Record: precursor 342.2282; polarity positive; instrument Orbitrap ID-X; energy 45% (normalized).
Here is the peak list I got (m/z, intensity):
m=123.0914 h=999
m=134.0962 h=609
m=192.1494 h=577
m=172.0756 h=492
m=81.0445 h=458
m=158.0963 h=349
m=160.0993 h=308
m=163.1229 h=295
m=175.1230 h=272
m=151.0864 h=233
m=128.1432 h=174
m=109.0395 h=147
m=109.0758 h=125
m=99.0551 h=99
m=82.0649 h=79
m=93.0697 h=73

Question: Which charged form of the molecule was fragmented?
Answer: [M+H]+
Question: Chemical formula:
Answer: C19H27N5O
Question: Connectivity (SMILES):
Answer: CC(C)n1ccc(CC(=O)N2CCc3nc(C(C)(C)C)ncc3C2)n1
